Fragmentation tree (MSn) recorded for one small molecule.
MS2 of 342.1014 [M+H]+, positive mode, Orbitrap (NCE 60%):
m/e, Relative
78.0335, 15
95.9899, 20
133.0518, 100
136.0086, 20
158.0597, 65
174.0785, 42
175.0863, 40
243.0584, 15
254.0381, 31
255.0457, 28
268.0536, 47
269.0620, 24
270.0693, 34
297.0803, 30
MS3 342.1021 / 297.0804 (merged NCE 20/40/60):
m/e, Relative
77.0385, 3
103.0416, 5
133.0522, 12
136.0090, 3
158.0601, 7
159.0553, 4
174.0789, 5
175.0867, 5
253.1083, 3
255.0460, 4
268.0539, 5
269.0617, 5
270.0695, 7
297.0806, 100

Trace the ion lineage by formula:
C16H16N5O2S+, minus CH3NO gives C15H13N4OS+
Formula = C16H15N5O2S
Smiles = COc1ccc(-c2ccnn2-c2ccc(SCC(N)=O)nn2)cc1
